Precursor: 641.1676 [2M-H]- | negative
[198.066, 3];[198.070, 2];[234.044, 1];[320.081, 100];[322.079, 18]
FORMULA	C15H16ClN3O3
RDBE	9
GROUPS	carboxylic acid; amide; benzene ring; pyrazole; aryl chloride
SMILES	C(=O)(O)C(C)CNC(=O)c1cn(C)nc1-c1ccccc1Cl
NAME	3-{[3-(2-chlorophenyl)-1-methyl-1H-pyrazol-4-yl]formamido}-2-methylpropanoic acid
INSTRUMENT	Bruker timsTOF Pro 2
COLLISION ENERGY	40 eV
CCS	236.6
